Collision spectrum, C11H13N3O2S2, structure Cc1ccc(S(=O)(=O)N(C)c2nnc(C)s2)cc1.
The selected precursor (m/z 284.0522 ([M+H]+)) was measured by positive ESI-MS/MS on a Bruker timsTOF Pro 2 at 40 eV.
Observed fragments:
75.014  5 / 88.010  6 / 91.055  100 / 99.002  9 / 128.028  74 / 129.036  40 / 139.022  4
Collision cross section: 159.5
